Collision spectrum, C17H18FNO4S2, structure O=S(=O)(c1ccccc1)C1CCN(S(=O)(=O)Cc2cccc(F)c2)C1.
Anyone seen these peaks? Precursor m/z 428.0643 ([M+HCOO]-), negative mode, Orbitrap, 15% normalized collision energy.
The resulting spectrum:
(44.998, 1000)
(382.059, 748) C17H17FNO4S2-
(141.001, 92) C6H5O2S-
